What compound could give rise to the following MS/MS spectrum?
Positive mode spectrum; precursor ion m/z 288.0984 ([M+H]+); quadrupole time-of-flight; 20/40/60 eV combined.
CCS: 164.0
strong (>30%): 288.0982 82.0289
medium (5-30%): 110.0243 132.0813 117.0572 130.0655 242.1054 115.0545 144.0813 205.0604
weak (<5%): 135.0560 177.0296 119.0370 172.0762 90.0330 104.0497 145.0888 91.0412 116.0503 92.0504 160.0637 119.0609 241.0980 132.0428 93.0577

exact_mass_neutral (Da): 287.0906
Can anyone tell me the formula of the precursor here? C14H14N3O4+
Product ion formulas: 132.0813 C9H10N+, 130.0655 C9H8N+, 117.0572 C8H7N+, 110.0243 C5H4NO2+, 82.0289 C4H4NO+
How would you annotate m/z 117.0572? C8H7N+
The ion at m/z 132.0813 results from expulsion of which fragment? C5H4N2O4
Based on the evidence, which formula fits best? C14H13N3O4
Calc. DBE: 10
What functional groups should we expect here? amide, nitro, benzene ring
Which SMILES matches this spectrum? Cc1cc(C(=O)N2CCCc3c2cccc3[N+](=O)[O-])on1
